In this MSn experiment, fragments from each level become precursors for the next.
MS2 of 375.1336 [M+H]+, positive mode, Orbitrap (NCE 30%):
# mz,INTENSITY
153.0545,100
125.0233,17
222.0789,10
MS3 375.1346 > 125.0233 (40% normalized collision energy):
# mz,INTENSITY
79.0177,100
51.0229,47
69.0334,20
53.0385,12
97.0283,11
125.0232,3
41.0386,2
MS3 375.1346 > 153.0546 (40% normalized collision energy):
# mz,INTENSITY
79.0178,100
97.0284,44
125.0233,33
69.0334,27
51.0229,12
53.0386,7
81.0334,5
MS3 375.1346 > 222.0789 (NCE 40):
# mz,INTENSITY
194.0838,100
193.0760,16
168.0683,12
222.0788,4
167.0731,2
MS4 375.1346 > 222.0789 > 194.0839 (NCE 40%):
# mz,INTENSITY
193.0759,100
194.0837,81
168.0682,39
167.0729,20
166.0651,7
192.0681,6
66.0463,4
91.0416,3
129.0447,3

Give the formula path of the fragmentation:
C22H19N2O4+ -(C16H14N2O)-> C6H5O3+
C22H19N2O4+ -(C14H10N2O)-> C8H9O3+
C22H19N2O4+ -(C8H9O3)-> C14H10N2O+ -(CO)-> C13H10N2+
Question: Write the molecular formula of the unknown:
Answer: C22H18N2O4
Question: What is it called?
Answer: ethyl 5-{[4-(2-quinoxalinyl)phenoxy]methyl}-2-furoate
Question: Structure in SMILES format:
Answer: CCOC(=O)c1ccc(COc2ccc(-c3cnc4ccccc4n3)cc2)o1
